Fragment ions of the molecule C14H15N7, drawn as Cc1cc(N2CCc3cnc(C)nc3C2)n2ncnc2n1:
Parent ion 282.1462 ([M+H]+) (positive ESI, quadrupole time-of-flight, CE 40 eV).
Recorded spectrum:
strong (>30%): 282.147 [C14H16N7+] 162.078 [C7H8N5+]
medium (5-30%): 172.087 150.078 [C6H8N5+] 148.087 [C8H10N3+] 133.077 [C8H9N2+] 109.052 108.056
